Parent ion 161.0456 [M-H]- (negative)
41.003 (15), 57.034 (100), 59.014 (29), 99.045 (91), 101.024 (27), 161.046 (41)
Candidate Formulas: C6H10O5 (+0.3 ppm)
Formula: C6H10O5
Precursor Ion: C6H9O5-
Fragments: 101.024 C4H5O3-, 99.045 C5H7O2-, 59.014 C2H3O2-, 57.034 C3H5O-, 41.003 C2HO-
Neutral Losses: C2H4O2 (acetic acid) to 101.024
Diagnostic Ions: 59.014 = acetate or sugar cross-ring ion
Class: Lipids and lipid-like molecules > Fatty Acyls > Fatty acids and conjugates
Smiles: CC(O)(CC(=O)O)CC(=O)O
Name: Meglutol
Instrument: Orbitrap ID-X
Collision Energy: stepped or merged NCE 20/30/60
